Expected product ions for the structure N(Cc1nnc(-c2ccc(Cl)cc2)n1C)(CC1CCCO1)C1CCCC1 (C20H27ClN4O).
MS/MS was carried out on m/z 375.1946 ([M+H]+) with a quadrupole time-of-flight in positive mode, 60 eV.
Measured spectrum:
mz <- c(114.093, 182.155, 70.067, 83.050, 85.066, 96.081, 86.061, 112.113, 152.027, 84.082, 138.128, 69.071)
intensity <- c(100, 63, 56, 16, 14, 13, 8, 6, 4, 4, 4, 4)
Collision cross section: 197.1
